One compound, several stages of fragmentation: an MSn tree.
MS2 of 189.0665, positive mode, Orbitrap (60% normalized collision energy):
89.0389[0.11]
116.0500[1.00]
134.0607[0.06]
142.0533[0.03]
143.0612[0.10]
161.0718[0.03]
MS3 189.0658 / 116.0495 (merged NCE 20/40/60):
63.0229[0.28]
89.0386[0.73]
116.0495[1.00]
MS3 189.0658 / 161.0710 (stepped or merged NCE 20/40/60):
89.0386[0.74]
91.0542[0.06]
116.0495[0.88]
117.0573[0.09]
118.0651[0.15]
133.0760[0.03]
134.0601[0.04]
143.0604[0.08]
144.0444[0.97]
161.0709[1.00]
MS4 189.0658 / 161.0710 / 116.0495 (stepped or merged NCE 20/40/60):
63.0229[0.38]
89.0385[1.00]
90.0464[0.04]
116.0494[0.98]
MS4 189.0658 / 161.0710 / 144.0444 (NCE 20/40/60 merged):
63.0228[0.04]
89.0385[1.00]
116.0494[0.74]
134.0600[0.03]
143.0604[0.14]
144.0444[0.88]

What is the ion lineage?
C10H9N2O2+, minus CO gives C9H9N2O+, minus CH3NO gives C8H6N+
C10H9N2O2+, minus CO gives C9H9N2O+, minus H3N gives C9H6NO+
Adduct: [M+H]+
Formula: C10H8N2O2
Smiles: Nc1c(C(=O)O)ncc2ccccc12
